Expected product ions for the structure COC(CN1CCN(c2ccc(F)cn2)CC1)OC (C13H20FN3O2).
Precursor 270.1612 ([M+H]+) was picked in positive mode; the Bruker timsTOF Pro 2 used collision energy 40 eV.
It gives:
94.0655  6 (C6H8N+)
96.0249  50 (C5H3FN+)
100.0761  6 (C5H10NO+)
113.0516  5 (C5H6FN2+)
123.0363  15 (C6H4FN2+)
136.0510  6
137.0515  37 (C7H6FN2+)
139.0670  82 (C7H8FN2+)
149.0515  6 (C8H6FN2+)
150.0592  16 (C8H7FN2+)
151.0668  12 (C8H8FN2+)
163.0670  16 (C9H8FN2+)
164.0628  33 (C8H7FN3+)
165.0829  100 (C9H10FN2+)
178.0781  7 (C9H9FN3+)
179.0859  34
CCS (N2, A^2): 160.4
